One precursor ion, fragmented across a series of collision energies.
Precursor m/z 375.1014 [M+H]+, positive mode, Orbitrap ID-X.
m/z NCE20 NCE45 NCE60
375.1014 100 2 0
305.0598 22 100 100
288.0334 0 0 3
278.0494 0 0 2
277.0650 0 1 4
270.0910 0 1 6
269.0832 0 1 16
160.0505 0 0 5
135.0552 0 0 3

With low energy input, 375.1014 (C18H17ClFN4O2+) is the prominent product ion; with high energy input, 305.0598 (C14H11ClFN4O+) is.
1. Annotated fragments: 305.0598 C14H11ClFN4O+, 269.0832 C14H10FN4O+
2. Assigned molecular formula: C18H16ClFN4O2
3. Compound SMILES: Nc1cc2c(Nc3ccc(F)c(Cl)c3)ncnc2cc1OC1CCOC1
